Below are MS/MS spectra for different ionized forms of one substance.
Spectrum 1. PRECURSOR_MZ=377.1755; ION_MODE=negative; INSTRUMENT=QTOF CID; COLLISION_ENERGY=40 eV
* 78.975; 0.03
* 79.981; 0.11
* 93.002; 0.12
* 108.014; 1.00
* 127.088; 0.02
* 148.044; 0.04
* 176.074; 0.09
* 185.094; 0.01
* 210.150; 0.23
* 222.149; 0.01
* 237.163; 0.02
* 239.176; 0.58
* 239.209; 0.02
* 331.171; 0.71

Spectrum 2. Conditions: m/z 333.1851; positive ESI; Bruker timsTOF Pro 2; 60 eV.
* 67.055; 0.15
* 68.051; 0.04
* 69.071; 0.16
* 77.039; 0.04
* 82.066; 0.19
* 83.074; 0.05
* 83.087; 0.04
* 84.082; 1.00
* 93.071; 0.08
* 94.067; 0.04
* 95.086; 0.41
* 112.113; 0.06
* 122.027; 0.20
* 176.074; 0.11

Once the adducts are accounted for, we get 332.1773 from 377.1755 as [M+HCOO]-; 332.1778 from 333.1851 as [M+H]+.
Question: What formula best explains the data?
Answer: C15H28N2O4S
Question: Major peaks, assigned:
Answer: from the [M+HCOO]- precursor, 331.171 C15H27N2O4S-; 239.176 C13H23N2O2-; 210.150 C12H20NO2-; 108.014 C2H6NO2S-; 93.002 C2H5O2S-
Question: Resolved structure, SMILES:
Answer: CCS(=O)(=O)N1CCC(C(=O)NC2CCOC(C)(C)C2)CC1
Question: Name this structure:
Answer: N-(2,2-dimethyloxan-4-yl)-1-(ethanesulfonyl)piperidine-4-carboxamide
